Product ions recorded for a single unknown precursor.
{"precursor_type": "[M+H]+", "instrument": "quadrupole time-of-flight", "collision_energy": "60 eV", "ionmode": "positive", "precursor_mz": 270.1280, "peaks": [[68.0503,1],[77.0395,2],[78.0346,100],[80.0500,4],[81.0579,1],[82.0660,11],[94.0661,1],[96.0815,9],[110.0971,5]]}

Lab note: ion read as [M+H]+, so M = 270.1280 - 1.0073 = 269.1207 Da.
Of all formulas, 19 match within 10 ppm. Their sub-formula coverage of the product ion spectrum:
C20H15N +1.0 ppm, 100%
C7H14F3N7O -1.7 ppm, 100%
C10H13F2N7 +2.5 ppm, 100%
C12H19N3O2S +3.4 ppm, 100%
Spectrum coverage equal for C12H19N3O2S and C20H15N. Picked C12H19N3O2S, +3.4 ppm, RDBE 5.
Formulas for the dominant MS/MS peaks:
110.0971 C7H12N+, loss of C5H8N2O2S
96.0815 C6H10N+, loss of C6H10N2O2S
82.0660 C5H8N+, loss of C7H12N2O2S
80.0500 C5H6N+, loss of C7H14N2O2S
78.0346 C5H4N+, loss of C7H16N2O2S
Each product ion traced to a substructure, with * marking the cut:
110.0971 *C(C)C1CCCN(*)C1
82.0660 *C1CCCN(*)C1
80.0500 *c1cccnc1
78.0346 *c1cccnc1
Confirmed: CC(N)C1CCCN(S(=O)(=O)c2cccnc2)C1 (C12H19N3O2S).
